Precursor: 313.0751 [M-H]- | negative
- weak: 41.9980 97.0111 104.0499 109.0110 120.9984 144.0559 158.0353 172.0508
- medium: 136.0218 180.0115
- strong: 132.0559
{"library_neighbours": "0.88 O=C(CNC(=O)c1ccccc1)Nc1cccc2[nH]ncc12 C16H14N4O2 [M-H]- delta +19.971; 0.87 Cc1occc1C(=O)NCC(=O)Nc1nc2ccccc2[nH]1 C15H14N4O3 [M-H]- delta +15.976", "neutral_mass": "314.0837", "candidate_formulas": "C8H17ClFN6O2P (+0.2 ppm), C10H15ClN8S (-1.6 ppm), C14H16ClFN2O3 (-3.1 ppm), C11H10N10S (+4.2 ppm), C15H14N4O2S (-4.4 ppm); 30 CHNOPSFCl formulas within 5 ppm", "formula": "C15H14N4O2S", "fragments": "180.0115 C8H6NO2S-; 136.0218 C7H6NS-; 132.0559 C7H6N3-; 120.9984 C6H3NS-; 109.0110 C6H5S-", "smiles": "Cc1ccsc1C(=O)NCC(=O)Nc1nc2ccccc2[nH]1", "name": "N-(1H-1,3-BENZODIAZOL-2-YL)-2-[(3-METHYLTHIOPHEN-2-YL)FORMAMIDO]ACETAMIDE", "instrument": "Orbitrap ID-X", "collision_energy": "60% (normalized)"}
